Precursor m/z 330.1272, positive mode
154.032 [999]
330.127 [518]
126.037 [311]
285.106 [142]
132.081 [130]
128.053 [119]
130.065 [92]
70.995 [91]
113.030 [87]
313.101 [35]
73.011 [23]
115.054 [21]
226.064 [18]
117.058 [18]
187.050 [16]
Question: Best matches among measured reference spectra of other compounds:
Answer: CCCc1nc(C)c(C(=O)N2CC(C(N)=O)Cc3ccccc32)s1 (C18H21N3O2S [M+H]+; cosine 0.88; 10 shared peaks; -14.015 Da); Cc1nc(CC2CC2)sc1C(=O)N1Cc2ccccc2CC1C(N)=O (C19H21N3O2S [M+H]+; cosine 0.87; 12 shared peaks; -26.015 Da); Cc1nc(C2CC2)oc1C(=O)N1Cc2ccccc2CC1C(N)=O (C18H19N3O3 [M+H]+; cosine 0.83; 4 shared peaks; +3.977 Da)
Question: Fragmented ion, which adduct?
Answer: [M+H]+
Question: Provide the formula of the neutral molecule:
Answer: C17H19N3O2S
Question: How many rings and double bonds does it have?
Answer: 10
Question: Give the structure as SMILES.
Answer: CCc1nc(C)c(C(=O)N2Cc3ccccc3CC2C(N)=O)s1
Question: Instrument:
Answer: Bruker timsTOF Pro 2
Question: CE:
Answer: 20/40/60 eV combined
Question: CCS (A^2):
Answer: 178.6
